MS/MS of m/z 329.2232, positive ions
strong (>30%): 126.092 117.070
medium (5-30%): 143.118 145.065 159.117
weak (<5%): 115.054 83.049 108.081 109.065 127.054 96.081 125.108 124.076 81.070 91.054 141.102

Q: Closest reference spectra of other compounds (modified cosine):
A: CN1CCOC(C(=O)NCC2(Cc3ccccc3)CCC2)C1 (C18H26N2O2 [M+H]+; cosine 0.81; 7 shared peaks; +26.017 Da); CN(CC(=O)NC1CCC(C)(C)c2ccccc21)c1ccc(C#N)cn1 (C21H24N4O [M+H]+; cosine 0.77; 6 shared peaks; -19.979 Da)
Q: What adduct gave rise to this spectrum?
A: [M+H]+
Q: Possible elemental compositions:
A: C17H29FN2O3 (-0.9 ppm), C12H30ClFN6O (+1.7 ppm), C20H28N2O2 (+2.6 ppm), C17H32ClF3 (+4.4 ppm), C13H25FN8O (+7.3 ppm); 19 CHNOPSFCl formulas within 10 ppm
Q: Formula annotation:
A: C20H28N2O2
Q: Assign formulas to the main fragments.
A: 159.117 C12H15+, 145.065 C10H9O+, 143.118 C7H15N2O+, 126.092 C7H12NO+, 117.070 C9H9+
Q: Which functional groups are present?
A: amide; benzene ring; piperidine
Q: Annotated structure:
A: CC(C)c1ccc(C=CCC(=O)N2CCCC(CC(N)=O)C2)cc1
Q: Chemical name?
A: 2-(1-{4-[4-(propan-2-yl)phenyl]but-3-enoyl}piperidin-3-yl)acetamide
Q: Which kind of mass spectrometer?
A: Bruker timsTOF Pro 2
Q: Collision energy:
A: 40 eV
Q: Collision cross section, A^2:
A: 187.8
